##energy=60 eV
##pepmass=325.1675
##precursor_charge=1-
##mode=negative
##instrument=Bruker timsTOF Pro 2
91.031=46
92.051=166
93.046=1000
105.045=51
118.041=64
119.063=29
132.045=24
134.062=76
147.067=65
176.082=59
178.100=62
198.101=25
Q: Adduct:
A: [M-H]-
Q: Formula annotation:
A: C18H22N4O2
Q: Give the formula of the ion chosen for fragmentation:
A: C18H21N4O2-
Q: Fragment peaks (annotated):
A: 134.062 C8H8NO-; 93.046 C5H5N2-; 92.051 C6H6N-
Q: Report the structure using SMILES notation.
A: CCCNC(=O)c1ccc(NCc2cccc(NC(C)=O)c2)nc1
Q: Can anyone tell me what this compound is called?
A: 6-{[(3-acetamidophenyl)methyl]amino}-N-propylpyridine-3-carboxamide
